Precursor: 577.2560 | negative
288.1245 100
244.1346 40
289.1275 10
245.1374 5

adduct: [2M-H]-
neutral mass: 289.1314
formula: C16H19NO4
smiles: O=C(O)C1CCCN(C(=O)c2ccc3c(c2)CCOC3)C1
name: 1-(3,4-dihydro-1H-2-benzopyran-6-carbonyl)piperidine-3-carboxylic acid
instrument: Bruker timsTOF Pro 2
collision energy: 40 eV
ccs: 231.1
